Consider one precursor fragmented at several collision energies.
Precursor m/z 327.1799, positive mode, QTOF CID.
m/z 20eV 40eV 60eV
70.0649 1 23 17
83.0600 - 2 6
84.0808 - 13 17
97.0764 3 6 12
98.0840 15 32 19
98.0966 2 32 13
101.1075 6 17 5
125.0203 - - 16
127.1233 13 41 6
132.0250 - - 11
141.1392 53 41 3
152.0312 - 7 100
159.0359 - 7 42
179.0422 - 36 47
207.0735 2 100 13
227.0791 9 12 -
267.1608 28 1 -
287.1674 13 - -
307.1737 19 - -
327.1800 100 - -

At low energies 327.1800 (C16H22F3N4+) dominates the spectrum; 152.0312 (C8H4F2N+) does so at high energies.
Question: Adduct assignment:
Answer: [M+H]+
Question: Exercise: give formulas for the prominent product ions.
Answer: 307.1737 C16H21F2N4+; 287.1674 C16H20FN4+; 267.1608 C16H19N4+; 227.0791 C11H10F3N2+; 207.0735 C11H9F2N2+; 179.0422 C9H5F2N2+; 159.0359 C9H4FN2+; 152.0312 C8H4F2N+
Question: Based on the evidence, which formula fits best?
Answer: C16H21F3N4
Question: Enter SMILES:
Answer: CC(CNc1ccc(C(F)(F)F)c(C#N)c1)N1CCN(C)CC1
